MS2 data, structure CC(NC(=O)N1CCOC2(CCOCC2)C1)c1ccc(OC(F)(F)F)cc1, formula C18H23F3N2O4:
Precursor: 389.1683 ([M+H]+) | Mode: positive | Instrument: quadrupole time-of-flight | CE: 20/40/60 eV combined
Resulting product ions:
intense (> 30 %): 97.065 [C6H9O+], 103.055 [C8H7+], 158.118 [C8H16NO2+], 189.053 [C9H8F3O+], 389.169 [C18H24F3N2O4+] | moderate (5–30 %): 77.039 [C6H5+], 123.061, 201.124 [C9H17N2O3+]
Collision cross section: 191.6
